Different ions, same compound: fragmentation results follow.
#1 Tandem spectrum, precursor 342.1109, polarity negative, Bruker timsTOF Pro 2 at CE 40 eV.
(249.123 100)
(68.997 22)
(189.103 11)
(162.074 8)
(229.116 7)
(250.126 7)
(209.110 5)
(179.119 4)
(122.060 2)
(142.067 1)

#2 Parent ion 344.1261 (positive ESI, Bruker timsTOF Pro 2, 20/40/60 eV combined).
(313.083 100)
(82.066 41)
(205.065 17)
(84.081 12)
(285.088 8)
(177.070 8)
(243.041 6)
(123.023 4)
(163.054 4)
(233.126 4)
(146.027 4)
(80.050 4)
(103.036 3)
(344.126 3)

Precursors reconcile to 343.1182 from 342.1109 as [M-H]-; 343.1188 from 344.1261 as [M+H]+.
{"formula": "C12H20F3N3O3S", "fragments": "from the [M-H]- precursor, 249.123 C11H16F3N2O-; 229.116 C11H15F2N2O-; 209.110 C11H14FN2O-; 179.119 C10H15N2O-; 162.074 C7H10F2NO-", "smiles": "CNS(=O)(=O)N1CCC(C(=O)NC(C2CC2)C(F)(F)F)CC1"}
